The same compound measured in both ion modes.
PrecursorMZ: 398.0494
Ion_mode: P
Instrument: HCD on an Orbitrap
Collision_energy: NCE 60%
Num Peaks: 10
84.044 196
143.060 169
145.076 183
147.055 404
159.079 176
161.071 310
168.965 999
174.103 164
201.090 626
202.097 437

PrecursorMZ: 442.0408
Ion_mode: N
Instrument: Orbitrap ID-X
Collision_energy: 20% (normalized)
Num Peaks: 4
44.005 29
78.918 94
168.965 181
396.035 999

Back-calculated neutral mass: 397.0421 from 398.0494 as [M+H]+, 397.0426 from 442.0408 as [M+HCOO]-.
Which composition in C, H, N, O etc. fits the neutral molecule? C19H16BrN3O2. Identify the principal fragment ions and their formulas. from the [M+H]+ precursor, 202.097 C11H12N3O+, 201.090 C11H11N3O+, 168.965 C7H6Br+, 159.079 C9H9N3+, 145.076 C9H9N2+. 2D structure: Cn1nc(-c2ccc(NC(=O)Cc3ccc(Br)cc3)cc2)ccc1=O.
